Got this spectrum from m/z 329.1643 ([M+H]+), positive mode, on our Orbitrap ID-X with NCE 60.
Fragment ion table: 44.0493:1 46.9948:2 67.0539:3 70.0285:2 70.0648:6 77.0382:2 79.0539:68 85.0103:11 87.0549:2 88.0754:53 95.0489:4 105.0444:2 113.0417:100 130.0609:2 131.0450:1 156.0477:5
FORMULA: C14H24N4O3S
GROUPS: tertiary amine, urea, thioether, morpholine
SMILES: O=C1NCCN1C(=O)NCC1(N2CCOCC2)CCSCC1
